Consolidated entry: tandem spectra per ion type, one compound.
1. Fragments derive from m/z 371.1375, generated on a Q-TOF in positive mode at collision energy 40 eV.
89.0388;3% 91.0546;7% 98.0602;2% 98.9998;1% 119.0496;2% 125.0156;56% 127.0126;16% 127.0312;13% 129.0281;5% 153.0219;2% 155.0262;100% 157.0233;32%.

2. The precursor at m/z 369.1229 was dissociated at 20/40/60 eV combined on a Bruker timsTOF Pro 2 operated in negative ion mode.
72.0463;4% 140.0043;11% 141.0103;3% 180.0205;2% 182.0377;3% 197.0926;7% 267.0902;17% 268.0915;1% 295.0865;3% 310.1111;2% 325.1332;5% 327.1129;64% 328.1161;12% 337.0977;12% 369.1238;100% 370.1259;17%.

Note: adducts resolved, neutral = 370.1302 from 371.1375 as [M+H]+, 370.1302 from 369.1229 as [M-H]-.
What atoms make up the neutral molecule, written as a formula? C17H23ClN2O5
Which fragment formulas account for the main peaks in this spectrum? from the [M+H]+ precursor, 155.0262 C8H8ClO+, 127.0312 C7H8Cl+, 125.0156 C7H6Cl+, 91.0546 C7H7+, 89.0388 C7H5+
Structure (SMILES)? COc1ccc(Cl)cc1CN1CCOC(CN(CC(=O)O)C(C)=O)C1
